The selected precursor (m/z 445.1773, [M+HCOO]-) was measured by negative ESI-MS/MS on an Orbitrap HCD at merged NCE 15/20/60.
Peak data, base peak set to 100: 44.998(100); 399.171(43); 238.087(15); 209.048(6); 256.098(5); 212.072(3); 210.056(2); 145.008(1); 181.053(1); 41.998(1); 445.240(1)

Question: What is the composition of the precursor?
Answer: C26H25N2O5-
Question: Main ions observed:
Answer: 399.171 C25H23N2O3-, 238.087 C15H12NO2-, 209.048 C13H7NO2-
Question: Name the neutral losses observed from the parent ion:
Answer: CH2O2 (formic acid from the adduct) to 399.171
Question: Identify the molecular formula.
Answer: C25H24N2O3
Question: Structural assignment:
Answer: CCN1C(=O)c2ccccc2Oc2ccc(C(=O)NCC(C)c3ccccc3)cc21
Question: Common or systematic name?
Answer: 10-ETHYL-11-OXO-N-(2-PHENYLPROPYL)-10,11-DIHYDRODIBENZO[B,F][1,4]OXAZEPINE-8-CARBOXAMIDE
